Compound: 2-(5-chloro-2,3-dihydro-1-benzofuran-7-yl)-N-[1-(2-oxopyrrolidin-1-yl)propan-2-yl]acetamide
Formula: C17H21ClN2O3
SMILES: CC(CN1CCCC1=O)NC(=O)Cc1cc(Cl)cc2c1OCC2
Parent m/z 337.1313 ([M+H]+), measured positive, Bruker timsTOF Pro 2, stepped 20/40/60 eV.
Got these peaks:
98.0976 0.05 C6H12N+; 103.0553 0.07 C8H7+; 104.0626 0.02 C8H8+; 125.1083 0.16 C7H13N2+; 126.0922 1.00 C7H12NO+; 139.0319 0.15 C8H8Cl+; 143.1188 0.38 C7H15N2O+; 167.0268 0.42 C9H8ClO+; 252.0791 0.04 C13H15ClNO2+; 337.1326 0.43 C17H22ClN2O3+
